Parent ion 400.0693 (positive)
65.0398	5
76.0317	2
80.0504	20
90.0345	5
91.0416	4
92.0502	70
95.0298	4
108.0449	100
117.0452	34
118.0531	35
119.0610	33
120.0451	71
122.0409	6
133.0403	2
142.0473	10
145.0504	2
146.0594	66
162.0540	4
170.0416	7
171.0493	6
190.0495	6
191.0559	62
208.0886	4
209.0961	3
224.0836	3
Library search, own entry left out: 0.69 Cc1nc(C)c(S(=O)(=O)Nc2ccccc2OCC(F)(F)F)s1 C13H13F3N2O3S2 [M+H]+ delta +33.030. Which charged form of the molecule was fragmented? [M+H]+. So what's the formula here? C15H12F3N5O3S. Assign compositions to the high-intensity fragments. 170.0416 C8H6F2NO+; 108.0449 C6H6NO+. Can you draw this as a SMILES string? O=S(=O)(Nc1ccccc1OCC(F)(F)F)c1cccc(-n2cnnn2)c1. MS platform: Bruker timsTOF Pro 2. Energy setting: 40 eV. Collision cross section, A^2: 183.9.
